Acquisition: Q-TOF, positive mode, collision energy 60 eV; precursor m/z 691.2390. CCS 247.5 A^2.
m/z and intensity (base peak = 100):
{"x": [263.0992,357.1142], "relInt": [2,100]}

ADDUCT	[2M+Na]+
FORMULA	C16H16F2N4O2
SMILES	O=C(NC1CCCN(Cc2ccc(F)cc2F)C1=O)c1cc[nH]n1
